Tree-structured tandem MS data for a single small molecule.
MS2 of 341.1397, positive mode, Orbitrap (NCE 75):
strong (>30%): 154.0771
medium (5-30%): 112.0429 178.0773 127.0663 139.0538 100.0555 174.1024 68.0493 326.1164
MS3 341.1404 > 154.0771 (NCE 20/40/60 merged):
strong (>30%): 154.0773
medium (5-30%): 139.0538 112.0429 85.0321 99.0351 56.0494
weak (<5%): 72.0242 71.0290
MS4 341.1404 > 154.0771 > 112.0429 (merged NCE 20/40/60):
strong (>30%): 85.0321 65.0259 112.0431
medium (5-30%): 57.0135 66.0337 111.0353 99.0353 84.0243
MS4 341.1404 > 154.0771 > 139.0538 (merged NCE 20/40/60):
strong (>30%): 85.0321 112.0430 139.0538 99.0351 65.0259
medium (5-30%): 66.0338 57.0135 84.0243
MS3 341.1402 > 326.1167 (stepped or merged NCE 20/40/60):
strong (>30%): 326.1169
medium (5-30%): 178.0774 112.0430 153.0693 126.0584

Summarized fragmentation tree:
C18H18FN4O2+ -(C11H9NO2)-> C7H9FN3+ -(C2H4N)-> C5H5FN2+
C18H18FN4O2+ -(C11H9NO2)-> C7H9FN3+ -(CH3)-> C6H6FN3+
C18H18FN4O2+ -(CH3)-> C17H15FN4O2+
{"adduct": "[M+H]+", "formula": "C18H17FN4O2", "smiles": "CCc1ncnc(N2CC3C(=O)N(c4ccccc4)C(=O)C3C2)c1F"}
